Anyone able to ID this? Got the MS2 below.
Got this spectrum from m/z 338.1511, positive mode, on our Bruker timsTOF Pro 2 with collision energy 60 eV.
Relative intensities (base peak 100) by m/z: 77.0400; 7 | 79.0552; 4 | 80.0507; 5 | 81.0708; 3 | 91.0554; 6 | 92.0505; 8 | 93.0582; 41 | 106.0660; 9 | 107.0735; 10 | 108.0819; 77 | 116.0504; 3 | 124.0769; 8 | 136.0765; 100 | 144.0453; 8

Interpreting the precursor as [M+H]+ gives M = 338.1511 - 1.0073, i.e. 337.1438 Da.
Tolerance 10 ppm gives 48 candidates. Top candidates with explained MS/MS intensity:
C16H20FN3O4 +0.1 ppm, 100%
C17H24NO4P -1.4 ppm, 100%
C12H19N9OS +1.5 ppm, 100%
C19H19N3O3 +3.5 ppm, 100%
Equal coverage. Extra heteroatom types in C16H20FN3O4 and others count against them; C19H19N3O3 stands (+3.5 ppm, RDBE 12).
Can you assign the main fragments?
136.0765 C8H10NO+, loss of C11H10N2O2
124.0769 C7H10NO+, loss of C12H10N2O2
108.0819 C7H10N+, loss of C12H10N2O3
107.0735 C7H9N+, loss of C12H11N2O3
106.0660 C7H8N+, loss of C12H12N2O3
93.0582 C6H7N+, loss of C13H13N2O3
92.0505 C6H6N+, loss of C13H14N2O3
The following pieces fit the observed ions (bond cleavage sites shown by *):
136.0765 *Cc1c(C)cc(C)[nH]c1=O
124.0769 *c1c(C)cc(C)[nH]c1=O
Formula C19H19N3O3 - structure Cc1cc(C)c(CNC(=O)c2c(-c3ccccc3)noc2C)c(=O)[nH]1.
